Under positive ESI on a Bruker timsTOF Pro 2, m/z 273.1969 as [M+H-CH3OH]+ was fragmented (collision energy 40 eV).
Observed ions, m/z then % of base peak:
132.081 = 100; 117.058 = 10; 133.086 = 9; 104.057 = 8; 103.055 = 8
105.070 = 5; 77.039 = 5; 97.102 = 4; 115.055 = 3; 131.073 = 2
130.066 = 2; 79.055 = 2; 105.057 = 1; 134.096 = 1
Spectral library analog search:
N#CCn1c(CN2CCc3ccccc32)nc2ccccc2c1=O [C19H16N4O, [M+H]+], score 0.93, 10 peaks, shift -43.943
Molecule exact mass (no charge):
304.2151
Which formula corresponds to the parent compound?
C18H28N2O2
Precursor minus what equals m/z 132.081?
C8H15NO
2D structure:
COC(C)c1cccc(NCC(=O)NC2CCCCC2C)c1
Name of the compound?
2-{[3-(1-methoxyethyl)phenyl]amino}-N-(2-methylcyclohexyl)acetamide
